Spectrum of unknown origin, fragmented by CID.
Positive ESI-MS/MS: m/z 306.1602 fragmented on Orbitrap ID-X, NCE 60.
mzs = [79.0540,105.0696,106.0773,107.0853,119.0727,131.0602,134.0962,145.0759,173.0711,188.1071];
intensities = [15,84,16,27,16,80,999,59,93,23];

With [M+H]+ as the ion type, we get M = 306.1602 - 1.0073 = 305.1529.
Neutral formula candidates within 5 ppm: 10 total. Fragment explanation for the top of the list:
C19H19N3O +0.4 ppm, 100%
C11H21ClFN7 -0.6 ppm, 90%
C9H17F2N9O +1.7 ppm, 90%
C16H20FN3O2 -3.4 ppm, 100%
C7H22F2N7O2P -3.7 ppm, 93%
Candidate C19H19N3O preferred (+0.4 ppm, RDBE 12); candidates such as C16H20FN3O2 achieve the same coverage only with more heteroatom kinds.
Fragments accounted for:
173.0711 C10H9N2O+, loss of C9H11N
145.0759 C9H9N2+, loss of C10H11NO
134.0962 C9H12N+, loss of C10H8N2O
131.0602 C8H7N2+, loss of C11H13NO
105.0696 C8H9+, loss of C11H11N3O
Observed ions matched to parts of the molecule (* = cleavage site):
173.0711 *C(=O)CC(*)c1nc2ccccc2[nH]1
134.0962 *CN(*)c1cccc(C)c1C
131.0602 *C(*)c1nc2ccccc2[nH]1
105.0696 *c1cccc(C)c1C
Verdict: Cc1cccc(N2CC(c3nc4ccccc4[nH]3)CC2=O)c1C (formula C19H19N3O).
